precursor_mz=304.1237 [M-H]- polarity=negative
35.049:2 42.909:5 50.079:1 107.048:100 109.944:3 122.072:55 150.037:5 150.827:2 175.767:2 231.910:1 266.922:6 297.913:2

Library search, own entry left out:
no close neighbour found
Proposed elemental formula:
C14H19N5OS
Parent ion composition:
C14H18N5OS-
What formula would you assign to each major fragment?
122.072 C6H8N3-
Double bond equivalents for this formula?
8
Identify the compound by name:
1-(2-ethylpyrimidin-5-yl)-3-[2-(5-methyl-1,3-thiazol-2-yl)propan-2-yl]urea
Proposed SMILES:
CCc1ncc(NC(=O)NC(C)(C)c2ncc(C)s2)cn1
MS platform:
Bruker timsTOF Pro 2
Which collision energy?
60 eV
Collision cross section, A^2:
188.7
